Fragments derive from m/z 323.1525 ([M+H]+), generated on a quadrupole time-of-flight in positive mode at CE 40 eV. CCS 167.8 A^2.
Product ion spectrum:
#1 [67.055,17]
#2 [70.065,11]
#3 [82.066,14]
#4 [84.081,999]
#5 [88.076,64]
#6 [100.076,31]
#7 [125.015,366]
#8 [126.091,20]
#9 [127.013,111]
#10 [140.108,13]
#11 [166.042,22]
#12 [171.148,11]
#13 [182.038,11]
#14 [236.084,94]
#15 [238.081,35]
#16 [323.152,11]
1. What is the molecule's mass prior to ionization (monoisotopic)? 322.1448
2. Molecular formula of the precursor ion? C17H24ClN2O2+
3. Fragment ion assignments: 236.084 C13H15ClNO+, 125.015 C7H6Cl+, 84.081 C5H10N+
4. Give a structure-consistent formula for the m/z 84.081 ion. C5H10N+
5. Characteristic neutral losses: C4H9NO (morpholine) to 236.084
6. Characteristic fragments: 125.015 = chlorobenzyl, 100.076 = methylene-morpholinium, 84.081 = tetrahydropyridinium (piperidine type)
7. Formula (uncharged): C17H23ClN2O2
8. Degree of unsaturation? 7
9. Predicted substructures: amide, tertiary amine, benzene ring, piperidine, morpholine, aryl chloride
10. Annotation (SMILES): O=C(Cc1ccc(Cl)cc1)N1CCC(N2CCOCC2)CC1
